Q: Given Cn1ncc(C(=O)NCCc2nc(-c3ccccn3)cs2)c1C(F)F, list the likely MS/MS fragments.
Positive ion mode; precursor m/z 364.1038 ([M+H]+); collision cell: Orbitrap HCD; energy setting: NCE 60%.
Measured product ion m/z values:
135.014:4 136.021:68 159.036:25 189.048:100
